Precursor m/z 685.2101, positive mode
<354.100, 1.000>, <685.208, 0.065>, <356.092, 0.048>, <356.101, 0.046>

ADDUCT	[2M+Na]+
FORMULA	C15H17N5O2S
INSTRUMENT	Bruker timsTOF Pro 2
COLLISION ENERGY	20 eV
CCS	250.5
